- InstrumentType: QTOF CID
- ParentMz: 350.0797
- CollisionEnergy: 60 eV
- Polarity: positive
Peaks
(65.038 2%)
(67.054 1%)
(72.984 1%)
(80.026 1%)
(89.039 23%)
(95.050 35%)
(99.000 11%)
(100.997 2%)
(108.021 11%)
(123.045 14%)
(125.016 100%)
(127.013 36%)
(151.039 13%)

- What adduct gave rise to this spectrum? [M+H]+
- Determine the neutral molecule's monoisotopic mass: 349.0717
- State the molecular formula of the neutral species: C17H16ClNO5
- Informative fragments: 125.016 = chlorobenzyl
- Suggested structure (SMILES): COc1ccc(O)c(C(=O)N(CC(=O)O)Cc2ccc(Cl)cc2)c1
